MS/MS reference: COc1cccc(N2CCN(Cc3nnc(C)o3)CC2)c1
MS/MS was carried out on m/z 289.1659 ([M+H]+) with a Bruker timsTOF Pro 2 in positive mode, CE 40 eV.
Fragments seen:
dominant [>30%]: 162.0919, 190.1106, 134.0603, 205.1340. intermediate [5-30%]: 70.0660, 107.0493. minor [<5%]: 177.1020, 175.0870.
